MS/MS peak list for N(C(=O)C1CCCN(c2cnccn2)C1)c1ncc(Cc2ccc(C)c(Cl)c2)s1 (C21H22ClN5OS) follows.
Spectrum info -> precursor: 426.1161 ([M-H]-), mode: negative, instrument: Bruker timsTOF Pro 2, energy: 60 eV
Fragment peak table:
230.1044 | 999; 120.0571 | 834 C6H6N3-; 97.9942 | 471 C3H2N2S-; 93.0454 | 215 C5H5N2-; 94.0408 | 118 C4H4N3-; 210.0148 | 104 C10H9ClNS-; 203.0376 | 92; 236.0170 | 65; 237.0227 | 45; 183.0048 | 35; 176.0830 | 34 C9H10N3O-; 118.0421 | 28
CCS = 215.7
